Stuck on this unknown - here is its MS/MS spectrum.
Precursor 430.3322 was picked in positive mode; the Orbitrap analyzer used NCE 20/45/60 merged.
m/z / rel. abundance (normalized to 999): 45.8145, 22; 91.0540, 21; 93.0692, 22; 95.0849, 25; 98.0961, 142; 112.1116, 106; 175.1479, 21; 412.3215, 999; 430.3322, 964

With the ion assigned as [M+H]+, the free molecule has mass 430.3322 - 1.0073 = 429.3249.
Mass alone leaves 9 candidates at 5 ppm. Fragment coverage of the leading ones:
C20H43N7OS -0.1 ppm, 95%
C24H44FNO4 -1.2 ppm, 92%
C27H43NO3 +1.5 ppm, 95%
C22H44ClN5O +3.5 ppm, 92%
C21H44N5O2P +3.9 ppm, 95%
Result: C27H43NO3 (+1.5 ppm, RDBE 7). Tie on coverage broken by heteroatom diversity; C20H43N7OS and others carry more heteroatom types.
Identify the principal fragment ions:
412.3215 C27H42NO2+, loss of water (H2O)
112.1116 C7H14N+, loss of C20H30O3
98.0961 C6H12N+, loss of C21H32O3
Note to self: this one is C1(C)CCC2N(C1)CC1C3CC4C(CC(=O)C5CC(O)CCC54C)C3CCC1C2(C)O, C27H43NO3.
Chemical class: Steroidal alkaloids
